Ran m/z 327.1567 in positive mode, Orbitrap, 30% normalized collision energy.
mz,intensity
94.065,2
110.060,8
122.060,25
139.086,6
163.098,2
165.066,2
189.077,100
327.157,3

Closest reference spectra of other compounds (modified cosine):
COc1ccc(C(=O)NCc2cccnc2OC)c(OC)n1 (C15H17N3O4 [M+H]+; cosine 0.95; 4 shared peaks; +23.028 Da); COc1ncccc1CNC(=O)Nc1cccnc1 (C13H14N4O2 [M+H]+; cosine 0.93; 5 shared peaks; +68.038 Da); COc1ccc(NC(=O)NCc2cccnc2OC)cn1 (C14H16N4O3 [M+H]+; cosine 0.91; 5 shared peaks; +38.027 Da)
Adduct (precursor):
[M+H]+
So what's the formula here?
C16H18N6O2
Can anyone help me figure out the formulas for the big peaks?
189.077 C9H9N4O+, 122.060 C7H8NO+, 110.060 C6H8NO+
Which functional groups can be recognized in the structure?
methoxy, urea, pyridine, pyrazole
Q: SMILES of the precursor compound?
COc1ncccc1CNC(=O)Nc1cnc2c(c1)c(C)nn2C
